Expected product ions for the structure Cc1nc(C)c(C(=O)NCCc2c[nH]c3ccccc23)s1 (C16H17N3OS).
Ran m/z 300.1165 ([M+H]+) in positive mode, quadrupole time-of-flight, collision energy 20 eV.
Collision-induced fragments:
+ up to 5%	157.044
++ 5 to 30%	114.038 169.043 283.091
+++ over 30%	140.017 144.081 300.117
